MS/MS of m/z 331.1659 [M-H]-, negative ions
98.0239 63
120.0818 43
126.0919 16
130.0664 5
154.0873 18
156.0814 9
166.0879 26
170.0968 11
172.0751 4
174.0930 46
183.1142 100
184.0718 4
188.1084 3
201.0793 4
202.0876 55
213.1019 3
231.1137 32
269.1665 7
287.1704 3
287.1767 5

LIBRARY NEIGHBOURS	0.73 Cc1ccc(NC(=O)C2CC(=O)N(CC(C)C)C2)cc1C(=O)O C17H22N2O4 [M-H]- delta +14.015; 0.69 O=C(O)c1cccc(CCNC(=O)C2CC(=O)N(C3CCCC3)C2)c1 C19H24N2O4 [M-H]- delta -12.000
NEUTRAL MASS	332.1736
FORMULA	C18H24N2O4
SMILES	Cc1cc(C)c(C(=O)O)cc1NC(=O)C1CC(=O)N(CC(C)C)C1
INSTRUMENT	Bruker timsTOF Pro 2
COLLISION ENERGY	40 eV
CCS	195.5
